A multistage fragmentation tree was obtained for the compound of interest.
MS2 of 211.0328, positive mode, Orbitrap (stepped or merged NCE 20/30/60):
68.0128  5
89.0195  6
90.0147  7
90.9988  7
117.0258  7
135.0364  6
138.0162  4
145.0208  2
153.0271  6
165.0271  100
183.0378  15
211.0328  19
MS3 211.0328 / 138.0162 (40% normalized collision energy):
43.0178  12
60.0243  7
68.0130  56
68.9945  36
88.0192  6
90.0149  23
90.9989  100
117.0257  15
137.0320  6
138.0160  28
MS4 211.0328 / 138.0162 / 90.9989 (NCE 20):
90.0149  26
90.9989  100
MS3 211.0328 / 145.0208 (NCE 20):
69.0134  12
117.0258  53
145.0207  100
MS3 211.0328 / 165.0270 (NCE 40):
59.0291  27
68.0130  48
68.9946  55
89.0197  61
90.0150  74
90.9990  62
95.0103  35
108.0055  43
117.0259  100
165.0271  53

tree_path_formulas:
C6H6F3N2O3+, minus C2H3NO2 gives C4H3F3NO+, minus CH2FN gives C3HF2O+
C6H6F3N2O3+, minus CH3FO2 gives C5H3F2N2O+
C6H6F3N2O3+, minus CH2O2 gives C5H4F3N2O+
- Which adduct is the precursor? [M+H]+
- Best-fit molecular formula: C6H5F3N2O3
- SMILES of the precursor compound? O=C(O)CN1N=C(C(F)(F)F)CC1=O
